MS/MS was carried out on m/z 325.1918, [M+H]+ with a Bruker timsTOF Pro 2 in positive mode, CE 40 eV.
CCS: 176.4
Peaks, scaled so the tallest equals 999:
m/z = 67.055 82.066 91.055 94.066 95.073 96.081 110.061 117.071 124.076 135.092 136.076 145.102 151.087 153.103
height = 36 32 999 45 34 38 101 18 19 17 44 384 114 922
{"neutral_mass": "324.1838", "precursor_ion": "C20H25N2O2+", "fragments": "153.103 C8H13N2O+, 151.087 C8H11N2O+, 145.102 C11H13+, 136.076 C8H10NO+, 110.061 C6H8NO+, 96.081 C6H10N+, 94.066 C6H8N+, 91.055 C7H7+", "diagnostic_ions": "91.055 = benzyl/tropylium", "formula": "C20H24N2O2", "rdbe": "10", "groups": "amide; benzene ring; piperidine", "smiles": "c1cccc(C2CCCC2C(=O)N2CCC(c3ncco3)CC2)c1"}
